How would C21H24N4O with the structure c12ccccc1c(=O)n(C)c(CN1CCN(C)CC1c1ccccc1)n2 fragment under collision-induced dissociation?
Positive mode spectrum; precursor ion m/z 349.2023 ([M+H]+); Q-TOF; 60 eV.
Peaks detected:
M/Z	Int. [%]	ion
91.055	26	C7H7+
98.084	18	C5H10N2+
105.070	33	C8H9+
115.055	23	C9H7+
117.070	35	C9H9+
129.070	16	C10H9+
130.066	33	C9H8N+
131.073	50	C9H9N+
144.081	81	C10H10N+
146.097	100	C10H12N+
158.097	30	C11H12N+
160.113	33	C11H14N+
